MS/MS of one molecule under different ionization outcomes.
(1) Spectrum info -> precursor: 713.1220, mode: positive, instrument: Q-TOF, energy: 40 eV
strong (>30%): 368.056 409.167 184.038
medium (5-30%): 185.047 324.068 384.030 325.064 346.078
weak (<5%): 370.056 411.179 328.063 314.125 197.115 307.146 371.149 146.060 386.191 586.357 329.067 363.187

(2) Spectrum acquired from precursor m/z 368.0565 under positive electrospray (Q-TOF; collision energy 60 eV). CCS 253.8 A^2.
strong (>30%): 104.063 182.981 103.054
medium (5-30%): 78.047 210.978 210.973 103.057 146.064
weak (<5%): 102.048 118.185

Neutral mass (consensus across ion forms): 345.0664 from 713.1220 as [2M+Na]+, 345.0673 from 368.0565 as [M+Na]+
- Top-ranked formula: C17H15NO5S
- Can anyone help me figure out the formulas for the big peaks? from the [2M+Na]+ precursor, 368.056 C17H15NNaO5S+, 328.063 C17H14NO4S+, 184.038 C9H7NNaO2+
- Elucidated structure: O=C(O)c1cccc2c1N(S(=O)(=O)c1ccc3c(c1)CCO3)CC2
